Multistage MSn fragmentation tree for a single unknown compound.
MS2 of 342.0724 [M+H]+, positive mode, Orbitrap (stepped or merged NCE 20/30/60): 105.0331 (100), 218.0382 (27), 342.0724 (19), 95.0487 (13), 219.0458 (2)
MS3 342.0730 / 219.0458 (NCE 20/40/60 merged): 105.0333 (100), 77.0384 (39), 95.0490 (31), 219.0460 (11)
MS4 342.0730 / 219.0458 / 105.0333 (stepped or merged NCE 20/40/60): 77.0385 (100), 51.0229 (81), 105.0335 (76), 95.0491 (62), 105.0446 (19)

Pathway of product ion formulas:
C17H16N3OS2+, minus C7H7S gives C10H9N3OS+, minus C3H4N3S gives C7H5O+
Predicted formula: C17H15N3OS2. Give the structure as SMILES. n1nc(CSc2ccc(C)cc2)sc1NC(=O)c1ccccc1.
